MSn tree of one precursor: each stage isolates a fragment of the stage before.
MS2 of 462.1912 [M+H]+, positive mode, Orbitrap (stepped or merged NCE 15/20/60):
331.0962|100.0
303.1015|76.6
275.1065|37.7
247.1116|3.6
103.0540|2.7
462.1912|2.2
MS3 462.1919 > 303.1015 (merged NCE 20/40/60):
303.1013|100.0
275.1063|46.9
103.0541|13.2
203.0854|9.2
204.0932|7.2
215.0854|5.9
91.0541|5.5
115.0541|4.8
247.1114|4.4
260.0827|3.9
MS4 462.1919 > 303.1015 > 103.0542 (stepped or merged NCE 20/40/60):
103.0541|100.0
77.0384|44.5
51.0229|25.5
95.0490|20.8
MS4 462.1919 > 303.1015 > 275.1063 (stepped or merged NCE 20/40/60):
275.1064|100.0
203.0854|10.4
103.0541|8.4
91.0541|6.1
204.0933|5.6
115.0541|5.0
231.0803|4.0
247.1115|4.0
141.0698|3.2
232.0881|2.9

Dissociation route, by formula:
C27H28NO6+ -(C7H13NO3)-> C20H15O3+ -(CO)-> C19H15O2+
Formula: C27H27NO6
Name: EiM07-29288
Smiles: Cc1oc2cc3oc(=O)c(CC(=O)NC(CC(C)C)C(=O)O)c(C)c3cc2c1-c1ccccc1
